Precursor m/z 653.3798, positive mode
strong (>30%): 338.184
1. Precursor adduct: [2M+Na]+
2. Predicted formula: C18H25N3O2
3. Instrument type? Bruker timsTOF Pro 2
4. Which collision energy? 40 eV
5. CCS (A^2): 233.5
